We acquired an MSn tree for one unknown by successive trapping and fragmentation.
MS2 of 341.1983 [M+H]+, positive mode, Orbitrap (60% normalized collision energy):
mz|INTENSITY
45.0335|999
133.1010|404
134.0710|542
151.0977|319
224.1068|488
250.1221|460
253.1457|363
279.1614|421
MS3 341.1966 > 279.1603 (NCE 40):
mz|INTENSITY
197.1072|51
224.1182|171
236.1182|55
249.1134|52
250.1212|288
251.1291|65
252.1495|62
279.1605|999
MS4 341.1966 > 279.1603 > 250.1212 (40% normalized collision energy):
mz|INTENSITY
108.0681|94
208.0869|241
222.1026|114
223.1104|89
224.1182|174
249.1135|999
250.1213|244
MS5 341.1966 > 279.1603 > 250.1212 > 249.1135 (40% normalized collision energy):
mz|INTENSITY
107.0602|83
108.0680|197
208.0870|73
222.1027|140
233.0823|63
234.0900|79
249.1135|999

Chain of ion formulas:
C19H25N4O2+ -(C2H6O2)-> C17H19N4+ -(C2H5)-> C15H14N4+ -(H)-> C15H13N4+
Q: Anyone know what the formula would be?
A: C19H24N4O2
Q: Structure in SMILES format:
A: CCc1nn2c(NCCOCCO)cc(C)nc2c1-c1ccccc1
